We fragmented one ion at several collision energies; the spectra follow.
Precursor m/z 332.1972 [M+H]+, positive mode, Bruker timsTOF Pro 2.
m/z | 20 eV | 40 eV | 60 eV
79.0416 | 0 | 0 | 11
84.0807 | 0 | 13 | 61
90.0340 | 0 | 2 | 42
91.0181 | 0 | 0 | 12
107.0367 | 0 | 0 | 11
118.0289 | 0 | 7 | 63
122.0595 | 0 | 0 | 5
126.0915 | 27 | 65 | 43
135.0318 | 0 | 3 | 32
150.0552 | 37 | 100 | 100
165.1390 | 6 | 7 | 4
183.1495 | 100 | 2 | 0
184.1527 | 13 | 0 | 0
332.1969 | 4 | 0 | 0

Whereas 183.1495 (C10H19N2O+) is the most intense fragment under gentle conditions, 150.0552 (C8H8NO2+) prevails under harsh ones.
{"fragments": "183.1495 C10H19N2O+, 150.0552 C8H8NO2+, 135.0318 C7H5NO2+, 126.0915 C7H12NO+, 118.0289 C7H4NO+, 107.0367 C6H5NO+, 91.0181 C6H3O+, 90.0340 C6H4N+", "formula": "C18H25N3O3", "smiles": "COc1cc(CC(=O)N2CCCC2CN(C(C)=O)C2CC2)ccn1"}
